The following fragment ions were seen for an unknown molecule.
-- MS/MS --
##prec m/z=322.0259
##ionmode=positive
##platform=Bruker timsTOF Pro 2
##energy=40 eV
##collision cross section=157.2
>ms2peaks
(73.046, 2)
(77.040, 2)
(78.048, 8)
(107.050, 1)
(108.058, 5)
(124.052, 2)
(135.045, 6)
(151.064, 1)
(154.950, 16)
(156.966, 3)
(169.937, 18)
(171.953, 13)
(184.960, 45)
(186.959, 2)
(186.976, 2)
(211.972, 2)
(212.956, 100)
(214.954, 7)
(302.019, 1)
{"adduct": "[M+H]+", "formula": "C12H14BrF2NO2", "smiles": "CCC(NC(=O)c1cc(OC)ccc1Br)C(F)F"}
